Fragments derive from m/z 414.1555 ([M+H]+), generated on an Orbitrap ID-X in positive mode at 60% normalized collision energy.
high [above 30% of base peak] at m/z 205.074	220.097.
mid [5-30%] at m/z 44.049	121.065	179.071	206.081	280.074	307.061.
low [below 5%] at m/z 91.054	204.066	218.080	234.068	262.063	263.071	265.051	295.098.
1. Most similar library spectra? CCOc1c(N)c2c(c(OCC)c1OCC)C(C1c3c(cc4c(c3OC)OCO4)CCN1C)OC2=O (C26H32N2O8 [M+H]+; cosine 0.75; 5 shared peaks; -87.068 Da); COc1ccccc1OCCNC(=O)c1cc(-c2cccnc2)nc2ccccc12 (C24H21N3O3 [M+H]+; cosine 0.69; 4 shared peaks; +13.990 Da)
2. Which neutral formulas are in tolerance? C18H20ClN9O (+0.7 ppm), C22H27Cl2F2N (-1.5 ppm), C22H23NO7 (+1.9 ppm), C12H21F2N7O7 (+2.8 ppm), C16H24N5O6P (+4.4 ppm); 69 CHNOPSFCl formulas within 5 ppm
3. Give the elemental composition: C22H23NO7
4. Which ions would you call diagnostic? 91.054 = benzyl/tropylium
5. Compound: noscapine
6. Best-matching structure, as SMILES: COc1ccc2c(c1OC)C(=O)OC2C1c2c(cc3c(c2OC)OCO3)CCN1C
